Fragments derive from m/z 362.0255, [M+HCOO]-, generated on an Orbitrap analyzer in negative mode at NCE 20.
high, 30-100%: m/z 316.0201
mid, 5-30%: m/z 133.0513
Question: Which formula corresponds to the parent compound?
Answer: C13H12BrN5
Question: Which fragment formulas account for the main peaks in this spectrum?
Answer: 316.0201 C13H11BrN5-; 133.0513 C6H5N4-
Question: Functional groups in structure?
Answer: benzene ring, aryl bromide
Question: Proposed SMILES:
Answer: Cc1nnc2ccc(NCc3ccc(Br)cc3)nn12
